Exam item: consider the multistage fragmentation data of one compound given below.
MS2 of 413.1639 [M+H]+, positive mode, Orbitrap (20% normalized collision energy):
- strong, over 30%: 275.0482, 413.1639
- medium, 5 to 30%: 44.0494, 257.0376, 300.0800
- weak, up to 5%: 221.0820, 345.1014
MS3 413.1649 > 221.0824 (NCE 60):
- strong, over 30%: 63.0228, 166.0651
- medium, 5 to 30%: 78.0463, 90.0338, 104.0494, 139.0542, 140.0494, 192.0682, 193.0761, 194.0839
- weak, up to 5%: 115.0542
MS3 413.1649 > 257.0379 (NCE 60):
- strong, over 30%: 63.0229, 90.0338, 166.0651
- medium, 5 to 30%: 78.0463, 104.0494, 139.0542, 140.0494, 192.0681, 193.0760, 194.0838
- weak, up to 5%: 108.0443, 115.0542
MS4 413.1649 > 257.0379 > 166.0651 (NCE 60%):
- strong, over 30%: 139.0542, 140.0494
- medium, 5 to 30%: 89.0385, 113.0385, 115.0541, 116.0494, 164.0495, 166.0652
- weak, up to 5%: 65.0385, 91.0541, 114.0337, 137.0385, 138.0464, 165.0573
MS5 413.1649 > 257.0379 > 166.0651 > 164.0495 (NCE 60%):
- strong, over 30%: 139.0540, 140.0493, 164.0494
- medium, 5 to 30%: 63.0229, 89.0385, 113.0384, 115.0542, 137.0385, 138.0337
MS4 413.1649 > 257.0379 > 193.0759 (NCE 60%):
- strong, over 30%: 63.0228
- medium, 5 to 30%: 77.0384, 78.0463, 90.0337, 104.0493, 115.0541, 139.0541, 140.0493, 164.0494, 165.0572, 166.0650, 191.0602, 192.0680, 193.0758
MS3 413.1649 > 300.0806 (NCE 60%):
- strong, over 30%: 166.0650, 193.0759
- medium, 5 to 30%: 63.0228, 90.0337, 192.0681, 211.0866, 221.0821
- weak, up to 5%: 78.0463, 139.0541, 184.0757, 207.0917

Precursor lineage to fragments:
C21H25N4O3S+ -(C8H16N2O)-> C13H9N2O2S+ -(O2S)-> C13H9N2+
C21H25N4O3S+ -(C6H11NO)-> C15H14N3O2S+
- What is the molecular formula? C21H24N4O3S
- What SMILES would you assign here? CN(CC(=O)NC1CCCC1)S(=O)(=O)c1ccc2nc(-c3ccccc3)[nH]c2c1
- Name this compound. N-CYCLOPENTYL-2-(N-METHYL2-PHENYL-1H-1,3-BENZODIAZOLE-5-SULFONAMIDO)ACETAMIDE
